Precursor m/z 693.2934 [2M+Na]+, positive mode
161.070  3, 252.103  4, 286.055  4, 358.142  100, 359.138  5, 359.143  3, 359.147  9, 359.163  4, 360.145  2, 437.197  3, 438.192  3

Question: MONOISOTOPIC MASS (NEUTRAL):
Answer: 335.1521
Question: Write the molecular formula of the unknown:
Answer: C21H21NO3
Question: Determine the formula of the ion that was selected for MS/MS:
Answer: C42H42N2NaO6+
Question: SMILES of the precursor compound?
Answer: Cc1ccc(CC(=O)N(Cc2ccc(O)cc2)Cc2ccco2)cc1
Question: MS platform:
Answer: Bruker timsTOF Pro 2
Question: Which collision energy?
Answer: 60 eV
Question: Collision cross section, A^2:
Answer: 259.9
